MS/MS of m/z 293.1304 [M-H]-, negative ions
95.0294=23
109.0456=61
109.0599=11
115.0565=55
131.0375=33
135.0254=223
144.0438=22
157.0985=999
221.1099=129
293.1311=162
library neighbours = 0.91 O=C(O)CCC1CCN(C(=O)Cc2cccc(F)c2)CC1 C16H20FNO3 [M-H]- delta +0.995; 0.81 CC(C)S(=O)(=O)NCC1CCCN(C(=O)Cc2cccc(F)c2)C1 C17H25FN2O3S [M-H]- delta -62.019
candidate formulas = C15H19FN2O3 (-1.0 ppm), C16H23O3P (-2.7 ppm), C18H18N2O2 (+2.9 ppm), C13H19ClN6 (+5.8 ppm), C15H22N2O2S (-8.6 ppm); 24 CHNOPSFCl formulas within 10 ppm
formula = C15H19FN2O3
groups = carboxylic acid, amide, tertiary amine, benzene ring, piperazine, aryl fluoride
smiles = c1cccc(CC(=O)N2CCN(CCC(=O)O)CC2)c1F
instrument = Bruker timsTOF Pro 2
collision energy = stepped 20/40/60 eV
ccs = 168.8
